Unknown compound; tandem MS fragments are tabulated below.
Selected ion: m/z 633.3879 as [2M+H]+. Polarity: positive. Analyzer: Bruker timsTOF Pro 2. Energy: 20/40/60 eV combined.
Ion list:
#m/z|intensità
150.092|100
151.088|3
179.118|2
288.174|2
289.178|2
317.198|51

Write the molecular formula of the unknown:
C17H24N4O2
Top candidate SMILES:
CCn1c(C)cc(C(=O)NCC2CCOC2c2cn[nH]c2)c1C
